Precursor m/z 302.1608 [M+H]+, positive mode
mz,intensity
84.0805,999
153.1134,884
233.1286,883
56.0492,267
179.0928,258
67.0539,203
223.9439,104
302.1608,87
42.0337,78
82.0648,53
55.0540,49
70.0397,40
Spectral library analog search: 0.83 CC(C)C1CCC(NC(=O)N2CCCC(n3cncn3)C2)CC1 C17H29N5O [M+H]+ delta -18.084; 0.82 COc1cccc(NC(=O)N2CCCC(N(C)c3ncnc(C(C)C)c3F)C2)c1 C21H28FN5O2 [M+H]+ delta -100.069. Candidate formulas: C15H27NOS2 (+0.4 ppm), C15H19N5O2 (-1.2 ppm), C7H21ClFN9O (-2.1 ppm); 12 CHNOPSFCl formulas within 5 ppm. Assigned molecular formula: C15H19N5O2. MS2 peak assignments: 233.1286 C13H17N2O2+, 179.0928 C8H11N4O+, 153.1134 C7H13N4+, 84.0805 C5H10N+, 56.0492 C3H6N+. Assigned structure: COc1cccc(NC(=O)N2CCCC2Cn2cncn2)c1. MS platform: Orbitrap ID-X. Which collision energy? stepped or merged NCE 15/20/60.
